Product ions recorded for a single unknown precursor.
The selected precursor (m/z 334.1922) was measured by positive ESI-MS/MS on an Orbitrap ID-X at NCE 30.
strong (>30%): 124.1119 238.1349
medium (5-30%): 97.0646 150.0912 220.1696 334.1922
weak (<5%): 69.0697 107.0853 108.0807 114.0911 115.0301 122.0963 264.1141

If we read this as [M+H]+, the neutral should be 334.1922 - 1.0073 = 333.1849 Da.
Searched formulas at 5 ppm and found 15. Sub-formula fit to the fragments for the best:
C18H24FN3O2 -1.0 ppm, 100%
C21H23N3O +2.4 ppm, 98%
C19H28NO2P -2.5 ppm, 100%
C20H28ClNO -3.1 ppm, 98%
Tied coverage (C18H24FN3O2 / C19H28NO2P). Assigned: C18H24FN3O2 | -1.0 ppm | RDBE 8
Top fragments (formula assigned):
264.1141 C13H15FN3O2+, loss of C5H10
238.1349 C12H17FN3O+, loss of C6H8O
220.1696 C14H22NO+, loss of C4H3FN2O
150.0912 C9H12NO+, loss of C9H13FN2O
124.1119 C8H14N+, loss of C10H11FN2O2
115.0301 C4H4FN2O+, loss of C14H21NO
97.0646 C6H9O+, loss of C12H16FN3O
Assign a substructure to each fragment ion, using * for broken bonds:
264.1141 *C(=O)N1CC2CCCC2(COc2ncc(F)cn2)C1
238.1349 *N1CC2CCCC2(COc2ncc(F)cn2)C1
220.1696 *CC12CCCC1CN(C(=O)C1CC1(C)C)C2
150.0912 *CC12CCCC1CN(C(*)=O)C2
These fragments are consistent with 2-{[2-(2,2-dimethylcyclopropanecarbonyl)-octahydrocyclopenta[c]pyrrol-3a-yl]methoxy}-5-fluoropyrimidine, C18H24FN3O2 (CC1(C)CC1C(=O)N1CC2CCCC2(COc2ncc(F)cn2)C1).
